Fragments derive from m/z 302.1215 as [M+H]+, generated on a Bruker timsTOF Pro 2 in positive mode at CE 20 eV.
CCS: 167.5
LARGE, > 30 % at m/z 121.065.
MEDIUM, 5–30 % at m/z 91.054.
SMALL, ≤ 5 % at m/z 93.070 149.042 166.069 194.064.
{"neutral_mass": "301.1136", "formula": "C17H19NO2S", "fragments": "166.069 C9H12NS+; 121.065 C8H9O+; 91.054 C7H7+", "groups": "amide; methoxy; thioether; benzene ring", "name": "N-(2-methoxybenzyl)-2-[(4-methylphenyl)sulfanyl]acetamide", "smiles": "COc1ccccc1CNC(=O)CSc1ccc(C)cc1"}
